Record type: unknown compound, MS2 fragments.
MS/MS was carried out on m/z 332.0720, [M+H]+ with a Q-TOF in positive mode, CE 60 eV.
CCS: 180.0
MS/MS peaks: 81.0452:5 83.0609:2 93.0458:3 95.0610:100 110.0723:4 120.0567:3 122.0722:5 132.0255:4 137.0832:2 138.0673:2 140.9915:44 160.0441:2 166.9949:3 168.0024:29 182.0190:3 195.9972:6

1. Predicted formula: C15H11ClFN5O
2. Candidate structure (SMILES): Cn1nccc1Cc1noc(-c2[nH]c3ccc(F)cc3c2Cl)n1
